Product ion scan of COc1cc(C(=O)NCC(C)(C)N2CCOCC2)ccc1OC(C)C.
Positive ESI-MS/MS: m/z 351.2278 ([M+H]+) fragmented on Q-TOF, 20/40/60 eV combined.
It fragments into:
77.039 0.03 C6H5+; 88.076 0.03 C4H10NO+; 108.021 0.04; 123.045 0.16 C7H7O2+;
151.040 1.00 C8H7O3+; 193.087 0.10 C11H13O3+; 222.113 0.05 C12H16NO3+; 264.160 0.34 C15H22NO3+;
351.228 0.37 C19H31N2O4+
Ion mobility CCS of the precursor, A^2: 193.5
